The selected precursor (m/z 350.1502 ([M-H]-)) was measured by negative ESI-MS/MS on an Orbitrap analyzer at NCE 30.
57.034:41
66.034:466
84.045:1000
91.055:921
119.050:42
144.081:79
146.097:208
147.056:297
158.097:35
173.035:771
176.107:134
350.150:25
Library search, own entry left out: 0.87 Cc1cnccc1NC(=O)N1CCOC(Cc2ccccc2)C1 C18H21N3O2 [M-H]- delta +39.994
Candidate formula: C20H21N3O3
Fragment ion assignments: 176.107 C11H14NO-, 173.035 C9H5N2O2-, 147.056 C8H7N2O-, 146.097 C10H12N-, 144.081 C10H10N-, 91.055 C7H7-, 84.045 C4H6NO-, 66.034 C4H4N-
Rings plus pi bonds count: 12
Substructures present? urea; benzene ring; morpholine
Suggested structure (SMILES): Cc1nc2cc(NC(=O)N3CCOC(Cc4ccccc4)C3)ccc2o1
